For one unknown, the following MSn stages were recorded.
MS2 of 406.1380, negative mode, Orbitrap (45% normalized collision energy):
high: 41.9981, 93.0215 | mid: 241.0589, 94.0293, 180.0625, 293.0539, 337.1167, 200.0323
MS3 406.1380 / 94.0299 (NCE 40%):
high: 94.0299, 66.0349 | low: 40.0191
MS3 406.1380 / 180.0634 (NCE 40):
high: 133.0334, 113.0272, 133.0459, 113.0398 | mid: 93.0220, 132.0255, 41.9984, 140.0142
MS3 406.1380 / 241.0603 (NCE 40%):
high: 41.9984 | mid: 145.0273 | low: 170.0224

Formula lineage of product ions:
C20H19F3N3O3-, minus C15H15F3N2O2 gives C5H4NO-
C20H19F3N3O3-, minus C10H11FN2O3 gives C10H8F2N-
C20H19F3N3O3-, minus C9H11NO2 gives C11H8F3N2O-
Precursor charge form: [M-H]-. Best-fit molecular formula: C20H20F3N3O3. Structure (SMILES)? C(=O)(c1cncc(OC(C)C)c1)N1CCNC(=O)C1c1ccc(C(F)(F)F)cc1.
